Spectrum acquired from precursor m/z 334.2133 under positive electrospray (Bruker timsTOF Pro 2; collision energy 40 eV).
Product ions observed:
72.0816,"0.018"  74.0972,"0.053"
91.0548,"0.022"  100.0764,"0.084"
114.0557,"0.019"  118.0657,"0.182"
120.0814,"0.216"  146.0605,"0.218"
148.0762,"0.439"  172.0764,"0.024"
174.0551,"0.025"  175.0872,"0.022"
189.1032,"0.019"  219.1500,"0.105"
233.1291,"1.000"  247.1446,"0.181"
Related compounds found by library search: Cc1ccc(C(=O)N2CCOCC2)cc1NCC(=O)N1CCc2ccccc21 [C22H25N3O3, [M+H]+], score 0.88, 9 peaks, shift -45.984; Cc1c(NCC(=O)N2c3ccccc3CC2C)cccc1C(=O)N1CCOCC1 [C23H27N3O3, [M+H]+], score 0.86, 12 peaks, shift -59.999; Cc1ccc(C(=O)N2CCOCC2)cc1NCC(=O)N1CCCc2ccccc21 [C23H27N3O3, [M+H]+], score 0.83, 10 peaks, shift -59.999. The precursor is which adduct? [M+H]+. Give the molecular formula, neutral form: C18H27N3O3. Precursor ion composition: C18H28N3O3+. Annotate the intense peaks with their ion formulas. 247.1446 C14H19N2O2+; 233.1291 C13H17N2O2+; 219.1500 C13H19N2O+; 148.0762 C9H10NO+; 146.0605 C9H8NO+; 120.0814 C8H10N+; 118.0657 C8H8N+; 100.0764 C5H10NO+. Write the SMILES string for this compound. CCN(CC)C(=O)CNc1cc(C(=O)N2CCOCC2)ccc1C.
